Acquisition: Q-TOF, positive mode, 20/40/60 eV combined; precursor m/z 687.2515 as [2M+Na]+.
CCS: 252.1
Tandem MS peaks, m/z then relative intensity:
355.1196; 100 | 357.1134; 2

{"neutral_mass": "332.1307", "formula": "C16H20N4O2S"}
